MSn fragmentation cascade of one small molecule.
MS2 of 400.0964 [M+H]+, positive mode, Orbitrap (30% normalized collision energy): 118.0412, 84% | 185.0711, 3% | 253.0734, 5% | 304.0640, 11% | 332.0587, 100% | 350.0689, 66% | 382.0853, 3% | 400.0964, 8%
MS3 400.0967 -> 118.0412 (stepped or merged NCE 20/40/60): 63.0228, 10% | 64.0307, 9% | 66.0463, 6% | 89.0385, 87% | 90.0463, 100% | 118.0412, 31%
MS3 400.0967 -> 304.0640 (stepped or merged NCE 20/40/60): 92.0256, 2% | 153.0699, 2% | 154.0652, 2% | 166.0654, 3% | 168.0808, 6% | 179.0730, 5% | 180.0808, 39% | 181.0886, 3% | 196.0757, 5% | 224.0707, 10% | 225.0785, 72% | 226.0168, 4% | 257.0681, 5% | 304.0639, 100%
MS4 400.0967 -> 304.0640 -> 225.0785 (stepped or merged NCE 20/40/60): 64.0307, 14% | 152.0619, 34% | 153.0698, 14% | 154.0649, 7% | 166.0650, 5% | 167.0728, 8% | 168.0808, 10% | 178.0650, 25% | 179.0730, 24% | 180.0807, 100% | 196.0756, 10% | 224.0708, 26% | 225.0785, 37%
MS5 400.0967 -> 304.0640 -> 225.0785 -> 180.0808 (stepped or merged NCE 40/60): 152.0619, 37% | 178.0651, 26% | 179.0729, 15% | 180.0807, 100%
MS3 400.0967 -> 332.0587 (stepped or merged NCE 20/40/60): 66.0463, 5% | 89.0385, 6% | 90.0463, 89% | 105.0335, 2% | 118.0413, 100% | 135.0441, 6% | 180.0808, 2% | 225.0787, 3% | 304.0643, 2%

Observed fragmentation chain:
C19H18N3O5S+ -(C11H12N3O4S)-> C8H6O+
C19H18N3O5S+ -(C4H4N2O)-> C15H14NO4S+ -(CH3O2S)-> C14H11NO2+ -(CHO2)-> C13H10N+
C19H18N3O5S+ -(C3H4N2)-> C16H14NO5S+
What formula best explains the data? C19H17N3O5S. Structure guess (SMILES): c1c(NC(=O)c2ccc(Cn3cccn3)cc2)cc(S(C)(=O)=O)cc1C(=O)O.
